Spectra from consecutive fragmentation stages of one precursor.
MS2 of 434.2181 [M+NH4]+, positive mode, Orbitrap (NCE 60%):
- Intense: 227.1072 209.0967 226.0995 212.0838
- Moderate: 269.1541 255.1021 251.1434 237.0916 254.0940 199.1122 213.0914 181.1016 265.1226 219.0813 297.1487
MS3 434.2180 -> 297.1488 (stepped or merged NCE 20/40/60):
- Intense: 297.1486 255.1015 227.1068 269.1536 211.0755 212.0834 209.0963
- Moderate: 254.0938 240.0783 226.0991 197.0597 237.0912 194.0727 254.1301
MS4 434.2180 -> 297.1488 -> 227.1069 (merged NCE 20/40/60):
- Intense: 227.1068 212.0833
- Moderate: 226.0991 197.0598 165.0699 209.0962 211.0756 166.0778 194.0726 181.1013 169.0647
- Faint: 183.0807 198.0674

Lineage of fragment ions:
C23H32NO7+ -(C4H11NO4)-> C19H21O3+ -(C4H6O)-> C15H15O2+
Q: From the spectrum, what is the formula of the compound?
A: C23H28O7
Q: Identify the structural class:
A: Lipids and lipid-like molecules > Steroids and steroid derivatives
Q: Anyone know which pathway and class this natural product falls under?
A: Terpenoids > Diterpenoids
Q: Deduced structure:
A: COC(=O)C1(C)C(=O)C=CC2(C)c3c(O)cc(C(C)C)cc3C(O)C(OC(C)=O)C12
